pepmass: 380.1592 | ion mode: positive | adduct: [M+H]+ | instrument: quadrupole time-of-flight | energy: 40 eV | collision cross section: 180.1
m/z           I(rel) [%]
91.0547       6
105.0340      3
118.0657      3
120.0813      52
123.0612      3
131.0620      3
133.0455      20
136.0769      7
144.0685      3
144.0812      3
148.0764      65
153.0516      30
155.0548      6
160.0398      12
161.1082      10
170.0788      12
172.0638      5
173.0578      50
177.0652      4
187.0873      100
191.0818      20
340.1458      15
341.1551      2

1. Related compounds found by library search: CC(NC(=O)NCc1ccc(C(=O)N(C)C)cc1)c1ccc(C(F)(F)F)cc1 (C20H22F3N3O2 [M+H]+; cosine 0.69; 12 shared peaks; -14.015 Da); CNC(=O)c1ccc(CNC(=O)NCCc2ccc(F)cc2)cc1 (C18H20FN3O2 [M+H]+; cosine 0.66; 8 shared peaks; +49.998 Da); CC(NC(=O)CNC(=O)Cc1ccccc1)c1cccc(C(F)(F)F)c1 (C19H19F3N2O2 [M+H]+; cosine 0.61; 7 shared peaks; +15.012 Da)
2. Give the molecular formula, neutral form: C19H20F3N3O2
3. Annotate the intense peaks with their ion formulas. 340.1458 C19H19FN3O2+; 191.0818 C10H11N2O2+; 173.0578 C9H8F3+; 153.0516 C9H7F2+; 120.0813 C8H10N+
4. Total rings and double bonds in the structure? 10
5. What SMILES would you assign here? CNC(=O)c1ccc(CNC(=O)NC(C)c2ccc(C(F)(F)F)cc2)cc1
